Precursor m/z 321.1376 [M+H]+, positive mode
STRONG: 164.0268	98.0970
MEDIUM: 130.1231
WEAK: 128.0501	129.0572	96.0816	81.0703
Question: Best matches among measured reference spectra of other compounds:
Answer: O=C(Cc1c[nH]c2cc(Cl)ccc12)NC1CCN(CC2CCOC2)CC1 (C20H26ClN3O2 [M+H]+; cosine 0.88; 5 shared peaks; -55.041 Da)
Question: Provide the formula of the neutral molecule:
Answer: C17H21ClN2O2
Question: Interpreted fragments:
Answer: 164.0268 C9H7ClN+, 130.1231 C7H16NO+, 98.0970 C6H12N+
Question: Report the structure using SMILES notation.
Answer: O=C(Cc1c[nH]c2ccc(Cl)cc12)N1CCC(COC)CC1
Question: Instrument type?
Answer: Bruker timsTOF Pro 2
Question: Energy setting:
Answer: 40 eV
Question: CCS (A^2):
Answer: 178.6
